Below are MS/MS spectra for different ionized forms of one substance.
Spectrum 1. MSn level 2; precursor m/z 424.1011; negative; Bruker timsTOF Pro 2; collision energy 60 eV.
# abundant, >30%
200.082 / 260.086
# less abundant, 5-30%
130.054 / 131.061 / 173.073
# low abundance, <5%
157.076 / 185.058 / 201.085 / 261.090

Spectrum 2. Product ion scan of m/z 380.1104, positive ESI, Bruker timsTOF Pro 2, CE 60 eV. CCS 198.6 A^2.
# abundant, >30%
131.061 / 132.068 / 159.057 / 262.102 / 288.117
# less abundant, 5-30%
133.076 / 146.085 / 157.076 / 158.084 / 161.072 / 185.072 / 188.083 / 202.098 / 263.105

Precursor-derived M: 379.1029 from 424.1011 as [M+HCOO]-; 379.1031 from 380.1104 as [M+H]+.
formula	C17H21N3O3S2
fragments	from the [M+H]+ precursor, 288.117 C15H18N3OS+; 262.102 C13H16N3OS+; 159.057 C9H7N2O+; 132.068 C8H8N2+; 131.061 C8H7N2+
smiles	Cc1nc2cc(C(=O)N3CCSCC3)ccc2n1C1CCS(=O)(=O)C1
